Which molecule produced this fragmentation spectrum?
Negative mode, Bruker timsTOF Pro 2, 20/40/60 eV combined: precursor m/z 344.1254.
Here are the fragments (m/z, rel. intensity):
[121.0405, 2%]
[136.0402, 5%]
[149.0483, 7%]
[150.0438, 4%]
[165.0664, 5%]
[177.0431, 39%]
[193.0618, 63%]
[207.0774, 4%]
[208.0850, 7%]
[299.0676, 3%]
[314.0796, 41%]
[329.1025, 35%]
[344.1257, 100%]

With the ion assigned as [M-H]-, the free molecule has mass 344.1254 + 1.0073 = 345.1327.
Candidates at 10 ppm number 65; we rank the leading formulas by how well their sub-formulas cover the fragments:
C17H19N3O5 +0.6 ppm, 100%
C10H19N9O3S -1.4 ppm, 100%
C14H20FN3O6 -2.7 ppm, 100%
C12H20ClN7O3 +3.1 ppm, 100%
Tie-break: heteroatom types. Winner C17H19N3O5 (+0.6 ppm, RDBE 10); runner-up C10H19N9O3S needs more element kinds.
Reading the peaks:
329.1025 C16H15N3O5-, loss of a methyl radical (CH3)
314.0796 C15H12N3O5-, loss of C2H6
208.0850 C10H12N2O3-, loss of C7H6NO2
207.0774 C10H11N2O3-, loss of C7H7NO2
177.0431 C9H7NO3-, loss of C8H11N2O2
149.0483 C8H7NO2-, loss of C9H11N2O3
Cleavage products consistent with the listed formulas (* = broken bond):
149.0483 *Nc1cc(OC)c(OC)cc1*
The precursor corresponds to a C17H19N3O5 species with structure COc1cc(NC(=O)c2cccnc2O)c(C(=O)N(C)C)cc1OC.
